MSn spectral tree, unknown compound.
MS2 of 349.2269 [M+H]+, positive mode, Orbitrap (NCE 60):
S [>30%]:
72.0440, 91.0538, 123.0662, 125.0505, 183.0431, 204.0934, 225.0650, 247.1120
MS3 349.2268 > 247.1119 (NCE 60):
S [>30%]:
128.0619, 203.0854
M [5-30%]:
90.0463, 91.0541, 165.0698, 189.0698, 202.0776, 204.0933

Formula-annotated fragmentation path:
C23H29N2O+ -(C5H14N2)-> C18H15O+
Question: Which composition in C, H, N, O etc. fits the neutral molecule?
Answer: C23H28N2O
Question: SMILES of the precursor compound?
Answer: CCN(CC)C(=O)c1ccc(C(=C2CCNCC2)c2ccccc2)cc1
